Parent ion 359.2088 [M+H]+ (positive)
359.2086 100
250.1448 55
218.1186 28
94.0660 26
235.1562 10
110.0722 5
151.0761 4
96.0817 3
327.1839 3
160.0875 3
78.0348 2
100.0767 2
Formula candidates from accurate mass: C13H32Cl2N6O (+0.2 ppm), C17H31N2O4P (-1.7 ppm), C19H26N4O3 (+2.9 ppm), C11H30N6O5S (+4.7 ppm), C14H32FN2O5P (-4.9 ppm); 44 CHNOPSFCl formulas within 10 ppm. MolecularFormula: C19H26N4O3. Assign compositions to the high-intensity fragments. 250.1448 C14H20NO3+; 235.1562 C12H19N4O+; 218.1186 C13H16NO2+; 151.0761 C9H11O2+; 110.0722 C5H8N3+; 94.0660 C6H8N+. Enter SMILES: C1(c2n[nH]c(C3CC(OC)CN3CCOc3cccc(OC)c3)n2)CC1. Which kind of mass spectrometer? Bruker timsTOF Pro 2. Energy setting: stepped 20/40/60 eV. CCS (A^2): 185.9.
